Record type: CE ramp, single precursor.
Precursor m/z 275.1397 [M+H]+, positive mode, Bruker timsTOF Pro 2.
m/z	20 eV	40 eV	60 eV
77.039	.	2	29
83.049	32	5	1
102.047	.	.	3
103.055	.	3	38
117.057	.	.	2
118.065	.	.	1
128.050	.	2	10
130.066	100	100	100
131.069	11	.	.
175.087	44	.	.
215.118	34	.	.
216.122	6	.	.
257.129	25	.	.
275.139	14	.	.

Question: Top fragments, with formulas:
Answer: 257.129 C15H17N2O2+, 215.118 C13H15N2O+, 175.087 C10H11N2O+, 130.066 C9H8N+, 128.050 C9H6N+, 83.049 C5H7O+, 77.039 C6H5+
Question: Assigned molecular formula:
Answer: C15H18N2O3
Question: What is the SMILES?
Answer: CC(C)(CC(=O)O)NC(=O)Cn1ccc2ccccc21
